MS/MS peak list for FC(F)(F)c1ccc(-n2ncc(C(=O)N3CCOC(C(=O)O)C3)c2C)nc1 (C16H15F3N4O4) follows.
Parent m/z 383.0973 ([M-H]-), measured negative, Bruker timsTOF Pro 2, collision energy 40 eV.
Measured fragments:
mz  Abund
109.0404  15
112.0386  2
114.0179  3
130.0513  89
161.0331  100
185.0327  26
206.0541  4
226.0596  89
252.0372  12
295.0819  17
Ion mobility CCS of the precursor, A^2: 191.8
